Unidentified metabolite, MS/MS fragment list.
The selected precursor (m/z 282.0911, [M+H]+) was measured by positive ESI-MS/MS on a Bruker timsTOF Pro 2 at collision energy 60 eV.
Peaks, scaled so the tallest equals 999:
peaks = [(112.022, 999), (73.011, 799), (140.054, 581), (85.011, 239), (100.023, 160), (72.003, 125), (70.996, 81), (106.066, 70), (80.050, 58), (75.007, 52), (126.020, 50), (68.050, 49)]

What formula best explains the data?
C12H15N3O3S
Substructures:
amide; methoxy; thiazole
Name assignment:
3-methoxy-N-[1-(5-methyl-1,3-thiazol-2-yl)propyl]-1,2-oxazole-5-carboxamide
Proposed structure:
CCC(NC(=O)c1cc(OC)no1)c1ncc(C)s1
